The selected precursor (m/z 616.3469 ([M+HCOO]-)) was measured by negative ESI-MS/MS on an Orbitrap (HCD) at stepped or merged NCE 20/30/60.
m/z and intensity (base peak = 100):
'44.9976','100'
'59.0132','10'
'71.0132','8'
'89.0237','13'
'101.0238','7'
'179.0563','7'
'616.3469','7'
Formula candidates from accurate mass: C34H48ClF2N3 (-3.1 ppm), C33H49NO7 (-3.9 ppm), C29H47F6NO3 (+4.7 ppm); 82 CHNOPSFCl formulas within 5 ppm. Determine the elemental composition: C33H49NO7. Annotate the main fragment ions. 101.0238 C4H5O3-, 89.0237 C3H5O3-, 71.0132 C3H3O2-, 59.0132 C2H3O2-, 44.9976 CHO2-. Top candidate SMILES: Cc1c(C(C)C2NCC(C)CC2O)ccc2c1CC1C2CC=C2CC(OC3OC(CO)C(O)C(O)C3O)CCC21C. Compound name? Veratrosine.
